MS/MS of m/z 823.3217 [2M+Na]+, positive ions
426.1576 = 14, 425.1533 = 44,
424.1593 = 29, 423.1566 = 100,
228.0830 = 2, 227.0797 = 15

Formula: C21H25ClN4O2
Precursor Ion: C42H50Cl2N8NaO4+
Instrument: Bruker timsTOF Pro 2
Collision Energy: 20/40/60 eV combined
Ccs: 268.9
